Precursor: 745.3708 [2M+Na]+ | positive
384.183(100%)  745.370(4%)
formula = C21H23N5O
instrument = Bruker timsTOF Pro 2
collision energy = 20 eV
ccs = 274.9
